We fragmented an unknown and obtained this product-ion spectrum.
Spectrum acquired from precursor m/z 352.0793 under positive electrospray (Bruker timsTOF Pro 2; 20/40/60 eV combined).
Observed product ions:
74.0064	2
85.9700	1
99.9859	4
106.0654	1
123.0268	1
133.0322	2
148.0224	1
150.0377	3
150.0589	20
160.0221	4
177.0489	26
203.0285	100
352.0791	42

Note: [M+H]+ assumed; M = 352.0793 - 1.0073 = 351.0720 Da.
Within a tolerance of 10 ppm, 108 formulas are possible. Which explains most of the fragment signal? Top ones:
C10H12F3N7O2S -1.4 ppm, 100%
C13H11F2N7OS +1.8 ppm, 100%
C15H17N3O3S2 +2.5 ppm, 100%
Fragment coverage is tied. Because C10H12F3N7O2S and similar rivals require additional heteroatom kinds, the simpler C15H17N3O3S2 is chosen (+2.5 ppm; RDBE 9).
Identify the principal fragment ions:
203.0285 C10H7N2OS+, loss of C5H11NO2S
177.0489 C9H9N2S+, loss of C6H9NO3S
160.0221 C9H6NS+, loss of C6H12N2O3S
150.0589 C5H12NO2S+, loss of C10H6N2OS
99.9859 C3H2NOS+, loss of C12H16N2O2S
Compound: CS(=O)(=O)C1(CNC(=O)Nc2cc(-c3ccccc3)ns2)CC1; Formula: C15H17N3O3S2
